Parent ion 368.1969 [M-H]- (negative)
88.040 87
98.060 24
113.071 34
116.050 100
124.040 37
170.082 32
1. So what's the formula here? C21H27N3O3
2. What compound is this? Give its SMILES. CC(NC(=O)C1CCC1)C(=O)N1CCOCC1Cc1c[nH]c2ccccc12
3. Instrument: Orbitrap ID-X
4. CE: 60% (normalized)
